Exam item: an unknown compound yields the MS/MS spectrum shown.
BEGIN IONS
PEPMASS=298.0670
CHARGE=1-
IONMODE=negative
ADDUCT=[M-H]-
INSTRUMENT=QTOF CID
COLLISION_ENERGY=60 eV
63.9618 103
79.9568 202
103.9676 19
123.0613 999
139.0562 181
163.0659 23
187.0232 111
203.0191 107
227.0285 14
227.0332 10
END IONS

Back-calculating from [M-H]-, 298.0670 + 1.0073 yields a neutral mass of 299.0743 Da.
Elemental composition C12H14FN3O3S (+1.0 ppm, RDBE 7), picked from 49 formulas within 10 ppm.
Fragment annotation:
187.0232 C8H8FO2S-, loss of C4H5N3O
123.0613 C8H8F-, loss of C4H5N3O3S
79.9568 O3S-, loss of C12H13FN3
63.9618 O2S-, loss of C12H13FN3O
Substructures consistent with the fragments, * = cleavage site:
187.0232 *S(=O)(=O)c1cc(C)c(F)c(C)c1
123.0613 *c1cc(C)c(F)c(C)c1
The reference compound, CCc1nonc1NS(=O)(=O)c1cc(C)c(F)c(C)c1, has the formula C12H14FN3O3S.
